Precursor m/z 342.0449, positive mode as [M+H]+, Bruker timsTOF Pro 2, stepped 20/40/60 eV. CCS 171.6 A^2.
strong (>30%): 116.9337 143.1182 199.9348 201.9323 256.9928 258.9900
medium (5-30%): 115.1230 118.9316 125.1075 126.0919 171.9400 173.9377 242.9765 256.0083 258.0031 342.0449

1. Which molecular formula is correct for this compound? C13H16BrN3O3
2. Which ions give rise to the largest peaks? 256.9928 C9H10BrN2O2+; 199.9348 C6H3BrNO2+; 143.1182 C7H15N2O+
3. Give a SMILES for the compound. CN1CCN(C(=O)c2c[nH]c(=O)c(Br)c2)C(C)(C)C1=O
